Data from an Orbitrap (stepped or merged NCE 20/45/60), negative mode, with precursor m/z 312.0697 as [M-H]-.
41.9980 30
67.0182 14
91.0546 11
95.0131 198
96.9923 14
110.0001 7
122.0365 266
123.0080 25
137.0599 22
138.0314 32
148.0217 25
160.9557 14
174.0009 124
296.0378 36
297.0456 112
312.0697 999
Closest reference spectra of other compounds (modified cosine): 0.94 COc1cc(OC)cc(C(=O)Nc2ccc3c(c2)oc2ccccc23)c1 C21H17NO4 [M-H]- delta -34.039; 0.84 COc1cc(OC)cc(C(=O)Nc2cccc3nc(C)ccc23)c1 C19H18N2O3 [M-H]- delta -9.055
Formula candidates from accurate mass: C17H15NO3S (-0.9 ppm), C18H8FN5 (+1.9 ppm), C10H15N7OS2 (-3.1 ppm); 27 CHNOPSFCl formulas within 5 ppm
Suggest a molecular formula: C17H15NO3S
Identify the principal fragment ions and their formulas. 297.0456 C16H11NO3S-, 174.0009 C9H4NOS-, 122.0365 C7H6O2-
Peaks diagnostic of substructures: 41.9980 = cyanate
Best-matching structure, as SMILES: COc1cc(OC)cc(C(=O)Nc2ccc3sccc3c2)c1
